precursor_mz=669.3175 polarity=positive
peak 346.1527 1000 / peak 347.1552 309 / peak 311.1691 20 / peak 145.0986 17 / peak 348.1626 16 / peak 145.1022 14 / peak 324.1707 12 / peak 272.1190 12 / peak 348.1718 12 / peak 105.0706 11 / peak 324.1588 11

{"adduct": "[2M+Na]+", "formula": "C19H21N3O2", "groups": "amide; benzene ring", "smiles": "Cc1ccccc1C1CC(N(C(=O)c2ccc(=O)[nH]n2)C2CC2)C1", "instrument": "Bruker timsTOF Pro 2", "collision_energy": "stepped 20/40/60 eV", "ccs": "259.7"}
